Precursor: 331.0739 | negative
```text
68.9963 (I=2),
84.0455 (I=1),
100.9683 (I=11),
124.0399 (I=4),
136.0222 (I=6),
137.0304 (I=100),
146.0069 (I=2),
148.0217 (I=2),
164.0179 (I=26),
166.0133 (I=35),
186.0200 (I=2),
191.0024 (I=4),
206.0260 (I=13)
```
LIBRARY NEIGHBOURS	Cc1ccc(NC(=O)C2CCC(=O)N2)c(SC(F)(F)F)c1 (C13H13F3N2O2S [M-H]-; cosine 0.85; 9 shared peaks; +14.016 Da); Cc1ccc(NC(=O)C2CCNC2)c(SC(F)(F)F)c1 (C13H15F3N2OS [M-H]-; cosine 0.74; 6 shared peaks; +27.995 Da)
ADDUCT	[M-H]-
FORMULA	C14H15F3N2O2S
PRECURSOR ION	C14H14F3N2O2S-
FRAGMENTS	206.0260 C8H7F3NS-; 166.0133 C8H5FNS-; 164.0179 C8H6NOS-; 137.0304 C7H7NS-; 100.9683 CF3S-
SMILES	C(NC(=O)C1CC1)C(=O)Nc1ccc(C)cc1SC(F)(F)F
INSTRUMENT	Bruker timsTOF Pro 2
COLLISION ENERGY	40 eV
CCS	174.4
